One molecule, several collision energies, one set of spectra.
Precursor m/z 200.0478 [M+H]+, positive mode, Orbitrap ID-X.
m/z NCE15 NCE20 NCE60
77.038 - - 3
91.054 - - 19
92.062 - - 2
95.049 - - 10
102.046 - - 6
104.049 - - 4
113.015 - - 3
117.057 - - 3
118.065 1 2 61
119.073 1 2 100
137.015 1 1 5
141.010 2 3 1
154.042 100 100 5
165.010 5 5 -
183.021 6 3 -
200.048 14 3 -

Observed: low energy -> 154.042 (C8H9ClN+) base peak; high energy -> 119.073 (C8H9N+) base peak.
{"fragments": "154.042 C8H9ClN+; 119.073 C8H9N+; 118.065 C8H8N+; 91.054 C7H7+", "formula": "C9H10ClNO2", "class": "Carboxylic acids and derivatives / Amino acids, peptides, and analogues", "name": "Fenclonine", "smiles": "NC(Cc1ccc(Cl)cc1)C(=O)O"}
